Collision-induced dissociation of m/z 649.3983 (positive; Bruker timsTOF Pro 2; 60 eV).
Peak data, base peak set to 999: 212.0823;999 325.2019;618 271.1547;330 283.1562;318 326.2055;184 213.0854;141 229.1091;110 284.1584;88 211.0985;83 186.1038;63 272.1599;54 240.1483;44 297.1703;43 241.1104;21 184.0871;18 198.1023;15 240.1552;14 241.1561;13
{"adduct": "[2M+H]+", "neutral_mass": "324.1950", "formula": "C19H24N4O", "name": "N-cyclobutyl-4-(3-cyclopropyl-1H-1,2,4-triazol-5-yl)-N-(propan-2-yl)benzamide", "smiles": "CC(C)N(C(=O)c1ccc(-c2nc(C3CC3)n[nH]2)cc1)C1CCC1"}
